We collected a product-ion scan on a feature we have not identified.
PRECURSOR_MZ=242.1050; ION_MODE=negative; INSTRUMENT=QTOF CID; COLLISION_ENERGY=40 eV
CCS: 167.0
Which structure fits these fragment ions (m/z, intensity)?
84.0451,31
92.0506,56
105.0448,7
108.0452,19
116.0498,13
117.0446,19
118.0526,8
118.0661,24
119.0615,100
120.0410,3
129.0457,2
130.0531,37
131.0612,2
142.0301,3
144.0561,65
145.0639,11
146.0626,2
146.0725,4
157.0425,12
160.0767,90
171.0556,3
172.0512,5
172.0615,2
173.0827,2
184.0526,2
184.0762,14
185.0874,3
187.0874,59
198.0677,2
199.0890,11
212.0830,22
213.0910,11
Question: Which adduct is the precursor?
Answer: [M-H]-
Question: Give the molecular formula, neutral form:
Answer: C12H13N5O
Question: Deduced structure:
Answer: O=C(Nc1ccc(Cc2nnn[nH]2)cc1)C1CC1
